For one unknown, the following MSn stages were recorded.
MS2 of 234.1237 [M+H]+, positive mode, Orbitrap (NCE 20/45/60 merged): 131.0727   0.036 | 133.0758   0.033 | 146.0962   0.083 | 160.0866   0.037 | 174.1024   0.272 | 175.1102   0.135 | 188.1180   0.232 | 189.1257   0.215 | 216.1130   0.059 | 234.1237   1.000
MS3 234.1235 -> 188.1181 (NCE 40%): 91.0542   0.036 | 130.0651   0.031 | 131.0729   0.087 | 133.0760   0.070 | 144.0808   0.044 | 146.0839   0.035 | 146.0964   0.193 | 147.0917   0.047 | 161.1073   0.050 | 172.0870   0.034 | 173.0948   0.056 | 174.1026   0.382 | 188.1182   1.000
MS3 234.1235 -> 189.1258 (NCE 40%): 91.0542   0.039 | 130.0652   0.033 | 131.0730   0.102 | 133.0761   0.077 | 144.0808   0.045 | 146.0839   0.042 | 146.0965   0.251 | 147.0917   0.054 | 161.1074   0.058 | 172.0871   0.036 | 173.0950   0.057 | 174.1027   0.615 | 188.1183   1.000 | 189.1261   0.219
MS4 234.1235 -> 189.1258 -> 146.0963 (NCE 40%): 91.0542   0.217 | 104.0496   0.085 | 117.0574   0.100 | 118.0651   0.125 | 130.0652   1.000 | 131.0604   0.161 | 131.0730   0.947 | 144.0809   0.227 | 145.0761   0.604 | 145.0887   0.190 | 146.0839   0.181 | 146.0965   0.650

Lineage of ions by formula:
C12H16N3O2+ -(CH2O2)-> C11H14N3+
C12H16N3O2+ -(CHO2)-> C11H15N3+ -(CH3N2)-> C10H12N+
formula	C12H15N3O2
smiles	Cc1nc2c(c(C)nn2C)c(C)c1CC(=O)O
name	2-{tetramethyl-1H-pyrazolo[3,4-b]pyridin-5-yl}acetic acid
